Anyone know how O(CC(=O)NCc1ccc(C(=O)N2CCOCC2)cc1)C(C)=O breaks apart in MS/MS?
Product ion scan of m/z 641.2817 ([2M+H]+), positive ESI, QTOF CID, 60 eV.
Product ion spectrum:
Less abundant | 176.1089 [C11H14NO+] 192.0695 [C13H8N2+] 321.1450 [C16H21N2O5+]
Abundant | 192.0647 [C10H10NO3+] 204.1030 [C12H14NO2+] 234.0759 [C12H12NO4+] 279.1330 [C14H19N2O4+]
CCS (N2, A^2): 239.4
